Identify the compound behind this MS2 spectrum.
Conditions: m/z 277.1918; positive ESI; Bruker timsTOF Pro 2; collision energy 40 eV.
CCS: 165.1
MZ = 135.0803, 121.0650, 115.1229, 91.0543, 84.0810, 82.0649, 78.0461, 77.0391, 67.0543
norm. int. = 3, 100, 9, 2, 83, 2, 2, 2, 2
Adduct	[M+H]+
Formula	C16H24N2O2
Groups	amide, methoxy, secondary amine, benzene ring, piperidine
Smiles	COc1ccc(CCC(=O)N(C)C2CCNCC2)cc1
